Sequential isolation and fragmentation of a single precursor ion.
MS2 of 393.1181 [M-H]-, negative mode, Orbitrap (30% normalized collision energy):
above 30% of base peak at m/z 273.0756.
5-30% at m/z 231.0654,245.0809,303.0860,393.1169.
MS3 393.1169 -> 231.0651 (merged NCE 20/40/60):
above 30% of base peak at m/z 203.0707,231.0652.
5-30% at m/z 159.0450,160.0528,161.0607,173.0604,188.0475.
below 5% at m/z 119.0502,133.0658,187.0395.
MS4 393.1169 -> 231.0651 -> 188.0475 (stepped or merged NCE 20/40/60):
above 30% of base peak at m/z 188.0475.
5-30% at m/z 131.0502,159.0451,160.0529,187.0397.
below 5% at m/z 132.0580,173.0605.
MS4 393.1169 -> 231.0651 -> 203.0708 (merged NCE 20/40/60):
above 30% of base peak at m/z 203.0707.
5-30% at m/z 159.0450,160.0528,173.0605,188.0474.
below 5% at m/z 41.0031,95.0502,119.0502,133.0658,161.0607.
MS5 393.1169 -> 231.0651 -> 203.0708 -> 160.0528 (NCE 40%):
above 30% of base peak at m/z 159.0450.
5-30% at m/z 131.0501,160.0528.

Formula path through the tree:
C19H21O9- -(C6H10O5)-> C13H11O4- -(C2H3O)-> C11H8O3-
C19H21O9- -(C6H10O5)-> C13H11O4- -(CO)-> C12H11O3- -(C2H3O)-> C10H8O2-
Formula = C19H22O9
Class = Organooxygen compounds / Carbohydrates and carbohydrate conjugates
Np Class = Polyketides / Chromanes
Smiles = CC(=O)Cc1cc(=O)c2c(C)cc(O)c(C3OC(CO)C(O)C(O)C3O)c2o1
Name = Aloeresin B
Main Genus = Aloe
